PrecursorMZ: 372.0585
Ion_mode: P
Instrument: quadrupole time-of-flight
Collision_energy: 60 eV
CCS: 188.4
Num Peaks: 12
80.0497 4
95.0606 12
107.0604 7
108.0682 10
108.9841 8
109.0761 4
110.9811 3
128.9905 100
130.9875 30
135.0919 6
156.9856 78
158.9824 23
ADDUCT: [M+H]+
FORMULA: C15H15ClFN3O3S
SMILES: Cn1cc(C2CS(=O)(=O)CCN2C(=O)c2cc(F)cc(Cl)c2)cn1
